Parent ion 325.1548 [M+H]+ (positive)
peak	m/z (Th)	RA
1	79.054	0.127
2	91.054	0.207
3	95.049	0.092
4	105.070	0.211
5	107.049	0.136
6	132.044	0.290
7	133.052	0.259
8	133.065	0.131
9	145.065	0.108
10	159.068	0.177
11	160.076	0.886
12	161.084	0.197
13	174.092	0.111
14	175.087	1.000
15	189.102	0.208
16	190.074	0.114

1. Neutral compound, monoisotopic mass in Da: 324.1474
2. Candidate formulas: C19H20N2O3 (+0.4 ppm), C7H20F4N8S (+2.3 ppm), C14H23F3N2OS (-2.5 ppm), C14H20F4N2O2 (+4.4 ppm); 21 CHNOPSFCl formulas within 5 ppm
3. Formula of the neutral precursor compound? C19H20N2O3
4. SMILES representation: Cc1ccc(OCC(=O)NN=C2CCOc3c(C)cccc32)cc1
5. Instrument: Orbitrap ID-X
6. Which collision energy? NCE 60
